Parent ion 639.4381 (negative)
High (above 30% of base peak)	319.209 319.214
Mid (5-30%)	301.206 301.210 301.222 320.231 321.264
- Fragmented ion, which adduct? [2M-H]-
- Proposed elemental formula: C17H28N4O2
- For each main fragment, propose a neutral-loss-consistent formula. 319.214 C17H27N4O2-, 301.206 C17H25N4O-
- Which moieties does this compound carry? amide, pyrazole
- Identify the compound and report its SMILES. NC(=O)C(CC)(NC(=O)c1cc(C2CCCCC2)n[nH]1)C(C)C
- MS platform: Bruker timsTOF Pro 2
- Which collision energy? 40 eV
